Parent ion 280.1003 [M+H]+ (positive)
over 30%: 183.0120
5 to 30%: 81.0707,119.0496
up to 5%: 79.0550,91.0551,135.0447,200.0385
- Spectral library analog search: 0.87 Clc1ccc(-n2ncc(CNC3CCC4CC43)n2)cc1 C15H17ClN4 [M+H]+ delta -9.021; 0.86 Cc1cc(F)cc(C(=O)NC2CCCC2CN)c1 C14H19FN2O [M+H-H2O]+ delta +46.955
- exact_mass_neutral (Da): 279.0929
- Based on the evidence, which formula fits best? C14H17NO3S
- Assigned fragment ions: 183.0120 C8H7O3S+; 119.0496 C8H7O+; 81.0707 C6H9+
- Resolved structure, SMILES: O=S(=O)(NC1CC2CC2C1)c1cccc2c1OCC2
- Instrument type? Bruker timsTOF Pro 2
- Which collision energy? 20 eV
